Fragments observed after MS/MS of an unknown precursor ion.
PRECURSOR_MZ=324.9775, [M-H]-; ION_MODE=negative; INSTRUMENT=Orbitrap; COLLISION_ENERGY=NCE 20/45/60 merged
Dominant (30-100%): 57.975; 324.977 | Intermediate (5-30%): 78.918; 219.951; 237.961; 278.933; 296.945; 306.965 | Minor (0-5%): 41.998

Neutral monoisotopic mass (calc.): 325.9837. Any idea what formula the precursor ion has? C11H10BrN4OS-. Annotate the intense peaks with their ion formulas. 306.965 C11H8BrN4S-, 296.945 C9H6BrN4OS-, 278.933 C9H4BrN4S-, 219.951 C8H3BrN3-, 78.918 Br-. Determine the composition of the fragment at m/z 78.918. Br-. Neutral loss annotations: H2O (water) to 306.965; C2H4 (ethylene) to 296.945. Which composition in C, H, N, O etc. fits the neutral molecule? C11H11BrN4OS. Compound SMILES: c1(Br)ccc(N)c(-c2n[nH]c(SCC)nc2=O)c1.
